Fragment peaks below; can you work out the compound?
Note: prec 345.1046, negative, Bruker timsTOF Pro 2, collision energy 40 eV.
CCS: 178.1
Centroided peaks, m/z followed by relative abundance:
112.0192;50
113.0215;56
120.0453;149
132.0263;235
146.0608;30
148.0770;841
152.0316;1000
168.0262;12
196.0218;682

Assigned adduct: [M-H]-. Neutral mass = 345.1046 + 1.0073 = 346.1119 Da.
Formula: C18H16F2N2O3, -3.0 ppm, RDBE 11 (one of 89 candidates at 10 ppm).
Annotated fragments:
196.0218 C9H4F2NO2-, loss of C9H11NO
152.0316 C8H4F2N-, loss of C10H11NO3
148.0770 C9H10NO-, loss of C9H5F2NO2
120.0453 C7H6NO-, loss of C11H9F2NO2
113.0215 C6H3F2-, loss of C12H12N2O3
Fragmentation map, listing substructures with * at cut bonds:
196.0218 *C(=O)CNC(=O)c1cc(F)cc(F)c1
148.0770 *N1CCCc2cccc(O)c21
113.0215 *c1cc(F)cc(F)c1
The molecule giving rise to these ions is O=C(NCC(=O)N1CCCc2cccc(O)c21)c1cc(F)cc(F)c1 (C18H16F2N2O3).
Exact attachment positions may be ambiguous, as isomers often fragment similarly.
